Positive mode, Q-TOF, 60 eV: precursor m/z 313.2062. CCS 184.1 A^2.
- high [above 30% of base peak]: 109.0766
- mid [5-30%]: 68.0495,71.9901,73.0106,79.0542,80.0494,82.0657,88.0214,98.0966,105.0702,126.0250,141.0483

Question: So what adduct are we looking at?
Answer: [M+H]+
Question: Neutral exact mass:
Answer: 312.1984
Question: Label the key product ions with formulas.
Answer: 141.0483 C6H9N2S+, 109.0766 C6H9N2+, 98.0966 C6H12N+, 82.0657 C5H8N+, 68.0495 C4H6N+
Question: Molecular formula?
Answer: C15H28N4OS
Question: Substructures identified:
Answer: alcohol; tertiary amine; aniline nitrogen; piperazine
Question: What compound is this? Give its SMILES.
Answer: CC1CN(c2nc(C(C)(C)C)ns2)CCN1CC(C)(C)O
